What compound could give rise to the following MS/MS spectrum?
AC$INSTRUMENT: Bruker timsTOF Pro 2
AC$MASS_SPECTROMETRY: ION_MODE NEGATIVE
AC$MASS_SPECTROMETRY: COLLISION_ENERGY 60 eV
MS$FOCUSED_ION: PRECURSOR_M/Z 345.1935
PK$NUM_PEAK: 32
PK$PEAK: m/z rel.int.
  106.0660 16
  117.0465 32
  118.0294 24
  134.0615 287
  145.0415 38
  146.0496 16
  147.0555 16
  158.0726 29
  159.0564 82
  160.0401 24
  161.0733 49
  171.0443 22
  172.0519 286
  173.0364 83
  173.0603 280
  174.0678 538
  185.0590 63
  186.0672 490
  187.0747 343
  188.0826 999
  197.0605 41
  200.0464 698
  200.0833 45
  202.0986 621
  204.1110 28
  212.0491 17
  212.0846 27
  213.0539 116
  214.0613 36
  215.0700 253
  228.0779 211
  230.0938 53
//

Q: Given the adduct [M-H]-, what is the neutral mass? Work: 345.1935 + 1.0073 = 346.2008 Da.
The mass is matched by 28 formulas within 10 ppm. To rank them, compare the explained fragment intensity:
C18H26N4O3 +0.8 ppm, 99%
C14H22N10O +8.6 ppm, 99%
C12H27N8O2P +3.8 ppm, 74%
Fragment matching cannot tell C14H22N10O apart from C18H26N4O3; the correct formula is C18H26N4O3 (+0.8 ppm, RDBE 8).
Key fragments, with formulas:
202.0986 C11H12N3O-, loss of C7H13NO2
188.0826 C10H10N3O-, loss of C8H15NO2
186.0672 C10H8N3O-, loss of C8H17NO2
174.0678 C9H8N3O-, loss of C9H17NO2
134.0615 C8H8NO-, loss of C10H17N3O2
What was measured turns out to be Cc1nn(C)c2[nH]c(=O)c(CCC(=O)N3CC(C)OC(C)C3)c(C)c12, i.e. C18H26N4O3.
